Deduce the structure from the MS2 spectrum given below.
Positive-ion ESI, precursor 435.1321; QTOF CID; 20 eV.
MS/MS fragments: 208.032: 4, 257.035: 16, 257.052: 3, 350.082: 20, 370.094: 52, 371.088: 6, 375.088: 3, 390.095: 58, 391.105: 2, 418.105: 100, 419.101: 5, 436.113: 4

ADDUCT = [M+NH4]+
FORMULA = C18H11F4N7O
SMILES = n1cc(C(=O)Nc2cccc(-c3nnn[nH]3)c2)c(C(F)(F)F)n1-c1ccc(F)cc1
NAME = 1-(4-fluorophenyl)-N-[3-(1H-1,2,3,4-tetrazol-5-yl)phenyl]-5-(trifluoromethyl)-1H-pyrazole-4-carboxamide
